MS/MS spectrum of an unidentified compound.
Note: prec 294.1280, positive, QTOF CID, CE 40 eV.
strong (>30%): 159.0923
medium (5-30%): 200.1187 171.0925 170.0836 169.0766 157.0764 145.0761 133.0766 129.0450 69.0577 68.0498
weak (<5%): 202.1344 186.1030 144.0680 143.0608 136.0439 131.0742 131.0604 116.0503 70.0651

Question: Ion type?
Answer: [M+H]+
Question: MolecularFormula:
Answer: C14H19N3O2S
Question: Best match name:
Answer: 4-[4-(ethanesulfonyl)-1,4-diazepan-1-yl]benzonitrile
Question: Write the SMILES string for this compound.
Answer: CCS(=O)(=O)N1CCCN(c2ccc(C#N)cc2)CC1
